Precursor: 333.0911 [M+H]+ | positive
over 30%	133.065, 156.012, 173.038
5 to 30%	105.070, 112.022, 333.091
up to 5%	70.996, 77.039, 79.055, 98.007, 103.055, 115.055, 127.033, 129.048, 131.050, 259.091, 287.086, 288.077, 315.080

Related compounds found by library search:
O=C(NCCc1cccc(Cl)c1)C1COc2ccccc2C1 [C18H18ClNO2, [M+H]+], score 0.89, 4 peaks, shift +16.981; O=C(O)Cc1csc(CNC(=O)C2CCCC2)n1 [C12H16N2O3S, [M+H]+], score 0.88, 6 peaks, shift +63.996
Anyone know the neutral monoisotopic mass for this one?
332.0831
Which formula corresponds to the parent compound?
C16H16N2O4S
What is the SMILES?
O=C(O)Cc1csc(CNC(=O)Cc2ccc3c(c2)CCO3)n1
MS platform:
Bruker timsTOF Pro 2
Collision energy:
20/40/60 eV combined
Collision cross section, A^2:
180.8
